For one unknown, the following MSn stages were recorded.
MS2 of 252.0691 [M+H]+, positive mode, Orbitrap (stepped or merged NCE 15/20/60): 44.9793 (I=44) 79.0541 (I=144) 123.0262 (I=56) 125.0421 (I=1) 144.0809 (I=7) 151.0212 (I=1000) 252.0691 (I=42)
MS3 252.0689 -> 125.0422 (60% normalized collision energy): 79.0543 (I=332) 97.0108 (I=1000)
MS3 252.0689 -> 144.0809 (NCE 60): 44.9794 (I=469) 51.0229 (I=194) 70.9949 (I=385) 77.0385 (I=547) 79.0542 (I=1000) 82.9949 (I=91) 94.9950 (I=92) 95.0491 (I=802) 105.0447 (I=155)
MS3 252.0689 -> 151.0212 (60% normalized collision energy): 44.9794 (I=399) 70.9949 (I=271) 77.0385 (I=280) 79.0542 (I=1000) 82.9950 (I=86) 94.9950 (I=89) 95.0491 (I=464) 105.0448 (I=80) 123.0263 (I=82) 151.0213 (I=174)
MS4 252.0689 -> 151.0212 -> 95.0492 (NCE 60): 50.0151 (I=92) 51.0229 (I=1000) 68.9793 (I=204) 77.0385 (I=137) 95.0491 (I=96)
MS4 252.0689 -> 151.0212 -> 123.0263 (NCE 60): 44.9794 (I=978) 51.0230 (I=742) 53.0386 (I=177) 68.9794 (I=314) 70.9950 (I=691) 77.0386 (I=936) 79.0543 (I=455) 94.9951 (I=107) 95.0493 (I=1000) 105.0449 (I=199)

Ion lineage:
C12H14NO3S+ -(C5H5NO3)-> C7H9S+
C12H14NO3S+ -(C4H7NO2)-> C8H7OS+ -(C2S)-> C6H7O+
C12H14NO3S+ -(C4H7NO2)-> C8H7OS+ -(CO)-> C7H7S+
formula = C12H13NO3S
smiles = O=C(NC1(C(=O)O)CC1)c1cc2c(s1)CCC2
